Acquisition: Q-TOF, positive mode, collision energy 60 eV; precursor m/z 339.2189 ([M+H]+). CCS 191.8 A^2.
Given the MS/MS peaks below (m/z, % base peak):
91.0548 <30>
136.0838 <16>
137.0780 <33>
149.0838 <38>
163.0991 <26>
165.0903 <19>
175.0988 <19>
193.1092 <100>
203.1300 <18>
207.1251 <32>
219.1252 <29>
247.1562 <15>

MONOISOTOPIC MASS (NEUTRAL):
338.2107
Formula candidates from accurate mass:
C12H28ClFN8 (+2.0 ppm), C20H26N4O (+2.8 ppm), C16H32ClFN2O2 (-5.9 ppm), C17H30N4OS (-7.1 ppm), C17H36ClO2P (-7.5 ppm); 24 CHNOPSFCl formulas within 10 ppm
Molecular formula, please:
C20H26N4O
What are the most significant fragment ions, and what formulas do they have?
219.1252 C11H15N4O+, 207.1251 C10H15N4O+, 193.1092 C9H13N4O+, 149.0838 C7H9N4+, 91.0548 C7H7+
Structure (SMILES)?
C1CN(c2cc(N3CCOCC3)ncn2)CCC1Cc1ccccc1
